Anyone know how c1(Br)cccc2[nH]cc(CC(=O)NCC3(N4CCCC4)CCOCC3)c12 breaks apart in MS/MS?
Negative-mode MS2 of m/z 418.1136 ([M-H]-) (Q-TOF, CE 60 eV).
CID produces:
big peaks [above 30% of base peak]:
78.919 [Br-], 144.046, 169.042 [C10H5N2O-]
mid-size peaks [5-30%]:
183.055, 184.064 [C11H8N2O-]
Collision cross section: 194.2
